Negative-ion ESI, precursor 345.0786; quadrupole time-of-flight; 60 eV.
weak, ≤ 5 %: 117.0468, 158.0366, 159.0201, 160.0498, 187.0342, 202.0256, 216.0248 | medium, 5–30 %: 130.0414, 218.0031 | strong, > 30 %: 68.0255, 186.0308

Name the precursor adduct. [M-H]-. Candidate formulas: C22H10N4O (+1.2 ppm), C14H14N6O3S (+3.1 ppm), C11H16ClFN8S (-9.4 ppm); 106 CHNOPSFCl formulas within 10 ppm. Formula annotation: C14H14N6O3S. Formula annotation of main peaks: 218.0031 C9H4N3O2S-; 202.0256 C9H4N3O3-; 186.0308 C9H4N3O2-; 130.0414 C7H4N3-; 68.0255 C2H2N3-. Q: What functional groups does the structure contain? ester, methoxy, thioether, pyridine, pyrimidine. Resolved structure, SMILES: COC(=O)c1cc(C)nc2nc(SCCn3cncn3)[nH]c(=O)c12.
